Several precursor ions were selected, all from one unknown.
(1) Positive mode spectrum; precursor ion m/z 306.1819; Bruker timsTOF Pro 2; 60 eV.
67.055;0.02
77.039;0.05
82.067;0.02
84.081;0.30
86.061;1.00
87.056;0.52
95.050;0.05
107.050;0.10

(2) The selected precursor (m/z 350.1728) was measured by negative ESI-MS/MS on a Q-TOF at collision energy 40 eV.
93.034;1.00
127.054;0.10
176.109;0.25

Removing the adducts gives 305.1746 from 306.1819 as [M+H]+; 305.1746 from 350.1728 as [M+HCOO]-.
formula: C16H23N3O3
fragments: from the [M+H]+ precursor, 107.050 C7H7O+, 95.050 C6H7O+, 87.056 C3H7N2O+, 86.061 C4H8NO+, 84.081 C5H10N+
smiles: CC(=O)NCCNC(=O)NC1CCCC1Oc1ccccc1
